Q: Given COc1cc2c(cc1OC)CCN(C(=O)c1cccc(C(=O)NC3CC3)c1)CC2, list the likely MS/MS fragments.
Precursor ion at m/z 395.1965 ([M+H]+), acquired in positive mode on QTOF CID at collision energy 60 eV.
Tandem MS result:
pic 105.033 / 100 <C7H5O+>
pic 115.055 / 81 <C9H7+>
pic 116.062 / 77 <C9H8+>
pic 133.031 / 62 <C8H5O2+>
pic 162.105 / 82 <C11H14O+>
pic 179.087 / 62
pic 187.133 / 9
pic 244.110 / 9
Ion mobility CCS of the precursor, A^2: 247.9
